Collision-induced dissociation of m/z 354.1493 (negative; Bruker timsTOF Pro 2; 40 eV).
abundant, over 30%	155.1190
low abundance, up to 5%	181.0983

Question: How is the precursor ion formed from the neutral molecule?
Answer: [M+HCOO]-
Question: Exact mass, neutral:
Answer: 309.1511
Question: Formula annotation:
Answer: C15H23N3O2S
Question: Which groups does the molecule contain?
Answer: amide; urea; thiophene
Question: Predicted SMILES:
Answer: C1CCCCC1NC(=O)CNC(=O)NCc1ccc(C)s1
